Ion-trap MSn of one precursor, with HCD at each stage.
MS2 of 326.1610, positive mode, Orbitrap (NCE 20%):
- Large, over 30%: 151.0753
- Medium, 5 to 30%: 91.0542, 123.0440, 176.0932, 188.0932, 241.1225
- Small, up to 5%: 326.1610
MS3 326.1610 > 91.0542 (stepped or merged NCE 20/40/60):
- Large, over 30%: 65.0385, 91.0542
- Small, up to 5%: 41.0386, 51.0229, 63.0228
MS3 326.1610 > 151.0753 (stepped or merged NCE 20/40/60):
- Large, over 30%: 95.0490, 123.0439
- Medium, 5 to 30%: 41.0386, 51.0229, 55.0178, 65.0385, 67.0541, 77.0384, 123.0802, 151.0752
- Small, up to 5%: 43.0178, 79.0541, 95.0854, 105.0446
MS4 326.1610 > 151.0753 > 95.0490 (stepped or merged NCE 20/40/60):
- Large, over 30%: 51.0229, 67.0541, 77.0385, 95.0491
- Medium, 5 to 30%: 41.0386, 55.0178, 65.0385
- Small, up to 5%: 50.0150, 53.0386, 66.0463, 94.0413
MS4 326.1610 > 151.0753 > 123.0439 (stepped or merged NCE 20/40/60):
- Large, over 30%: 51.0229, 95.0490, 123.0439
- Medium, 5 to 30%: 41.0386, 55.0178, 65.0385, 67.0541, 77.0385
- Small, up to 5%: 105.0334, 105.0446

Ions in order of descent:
C17H20N5O2+ -(C10H13N5O2)-> C7H7+
C17H20N5O2+ -(C8H9N5)-> C9H11O2+ -(C3H4O)-> C6H7O+
C17H20N5O2+ -(C8H9N5)-> C9H11O2+ -(C2H4)-> C7H7O2+
Question: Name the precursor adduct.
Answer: [M+H]+
Question: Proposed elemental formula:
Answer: C17H19N5O2
Question: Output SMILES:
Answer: CCOc1cccc(CNc2nn[nH]n2)c1OCc1ccccc1
Question: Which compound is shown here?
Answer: N-[2-(benzyloxy)-3-ethoxybenzyl]-1H-tetrazol-5-amine
